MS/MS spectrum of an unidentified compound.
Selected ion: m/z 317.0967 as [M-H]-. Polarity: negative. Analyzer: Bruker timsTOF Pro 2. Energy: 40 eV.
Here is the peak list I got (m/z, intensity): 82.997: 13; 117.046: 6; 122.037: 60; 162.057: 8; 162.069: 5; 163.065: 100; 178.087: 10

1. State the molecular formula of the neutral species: C16H18N2O3S
2. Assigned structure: c1(CNC(=O)NC2COc3c(cccc3OC)C2)cccs1
